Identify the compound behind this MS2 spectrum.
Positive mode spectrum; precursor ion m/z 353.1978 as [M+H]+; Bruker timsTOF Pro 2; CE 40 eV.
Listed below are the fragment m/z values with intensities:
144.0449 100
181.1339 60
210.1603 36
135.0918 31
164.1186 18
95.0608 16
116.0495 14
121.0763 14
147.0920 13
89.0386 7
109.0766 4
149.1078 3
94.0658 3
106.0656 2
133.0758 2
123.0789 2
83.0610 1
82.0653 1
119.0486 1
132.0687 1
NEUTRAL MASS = 352.1899
PRECURSOR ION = C20H25N4O2+
FRAGMENTS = 210.1603 C11H20N3O+, 181.1339 C10H17N2O+, 164.1186 C9H14N3+, 144.0449 C9H6NO+, 135.0918 C8H11N2+
FORMULA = C20H24N4O2
RDBE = 11
GROUPS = amide; benzene ring; indole; pyrrolidine; pyrazole
SMILES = CCOCC1CN(C(=O)c2cc3ccccc3[nH]2)CC1c1cnn(C)c1
